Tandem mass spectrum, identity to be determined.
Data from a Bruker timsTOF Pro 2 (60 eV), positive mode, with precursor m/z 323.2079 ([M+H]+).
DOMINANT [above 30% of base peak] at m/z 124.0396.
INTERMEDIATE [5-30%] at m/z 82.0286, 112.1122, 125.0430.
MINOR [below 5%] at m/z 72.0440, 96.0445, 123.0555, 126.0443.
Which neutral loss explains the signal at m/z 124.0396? C10H21N3O
What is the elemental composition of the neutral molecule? C16H26N4O3
functional_groups: amide; tertiary amine; piperidine
What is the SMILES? Cc1nc(C(=O)NC(C)C(=O)NCCN2CCCCC2)c(C)o1
